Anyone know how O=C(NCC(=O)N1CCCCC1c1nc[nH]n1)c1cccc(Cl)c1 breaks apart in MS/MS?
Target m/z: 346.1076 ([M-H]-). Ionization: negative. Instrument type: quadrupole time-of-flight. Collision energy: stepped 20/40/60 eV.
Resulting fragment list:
(99.020,0.04) "C3H3N2O2-"; (107.049,0.02) "C7H7O-"; (134.073,0.04) "C7H8N3-"; (150.012,0.07) "C8H5ClN-"; (151.099,0.54) "C7H11N4-"; (194.002,0.28) "C9H5ClNO2-"; (211.028,0.10) "C9H8ClN2O2-"; (346.108,1.00) "C16H17ClN5O2-"
